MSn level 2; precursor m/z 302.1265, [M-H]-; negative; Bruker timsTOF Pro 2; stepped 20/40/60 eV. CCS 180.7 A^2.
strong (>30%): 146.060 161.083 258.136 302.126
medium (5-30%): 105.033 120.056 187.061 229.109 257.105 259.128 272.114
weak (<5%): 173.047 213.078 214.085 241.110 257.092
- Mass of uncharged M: 303.1331
- Looking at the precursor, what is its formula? C14H16N5O3-
- Can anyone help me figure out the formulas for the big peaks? 258.136 C13H16N5O-; 229.109 C12H13N4O-; 161.083 C8H9N4-
- Looking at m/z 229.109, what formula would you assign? C12H13N4O-
- Loss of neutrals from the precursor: CO2 (carbon dioxide) to 258.136
- Which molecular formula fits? C14H17N5O3
- What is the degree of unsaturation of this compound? 9
- Which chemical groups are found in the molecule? lactone, urea, pyridine, pyrazole
- Canonical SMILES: Cc1nn(C)c2ncc(NC(=O)NC3(C)CCOC3=O)cc12
